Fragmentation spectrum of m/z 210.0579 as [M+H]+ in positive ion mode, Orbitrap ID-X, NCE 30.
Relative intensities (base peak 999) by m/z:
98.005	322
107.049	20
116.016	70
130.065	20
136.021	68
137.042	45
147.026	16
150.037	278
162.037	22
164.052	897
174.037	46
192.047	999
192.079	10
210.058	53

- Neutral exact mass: 209.0510
- Parent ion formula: C10H12NO2S+
- Fragment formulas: 192.047 C10H10NOS+; 164.052 C9H10NS+; 98.005 C4H4NS+
- Note: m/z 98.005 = C4H4NS+
- Which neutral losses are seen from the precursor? H2O (water) to 192.047, CH2O2 (formic acid (or H2O + CO)) to 164.052
- Elemental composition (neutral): C10H11NO2S
- How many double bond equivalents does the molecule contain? 6
- Notes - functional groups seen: carboxylic acid; thiazole
- Elucidated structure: O=C(O)C1C2CCC1(c1cscn1)C2
